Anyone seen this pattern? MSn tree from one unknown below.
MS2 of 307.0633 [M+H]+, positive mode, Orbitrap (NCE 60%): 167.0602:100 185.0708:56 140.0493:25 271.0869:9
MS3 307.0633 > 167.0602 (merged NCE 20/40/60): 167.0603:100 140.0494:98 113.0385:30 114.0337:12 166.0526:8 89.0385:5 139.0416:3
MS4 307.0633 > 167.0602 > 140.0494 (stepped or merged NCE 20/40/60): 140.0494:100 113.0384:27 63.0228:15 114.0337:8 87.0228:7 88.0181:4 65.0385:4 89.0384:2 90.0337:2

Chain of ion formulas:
C18H12ClN2O+ -(C7H5ClO)-> C11H7N2+ -(CHN)-> C10H6N+
formula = C18H11ClN2O
smiles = c12[nH]c3ccccc3c1ccnc2C(=O)c1ccccc1Cl
